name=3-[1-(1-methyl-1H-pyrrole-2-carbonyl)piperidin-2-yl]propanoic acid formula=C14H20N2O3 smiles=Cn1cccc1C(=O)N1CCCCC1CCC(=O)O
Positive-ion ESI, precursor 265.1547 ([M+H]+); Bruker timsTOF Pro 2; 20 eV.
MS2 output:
mass=108.045;height=100 | mass=140.108;height=41 | mass=166.086;height=2 | mass=265.155;height=10
CCS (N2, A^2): 156.8
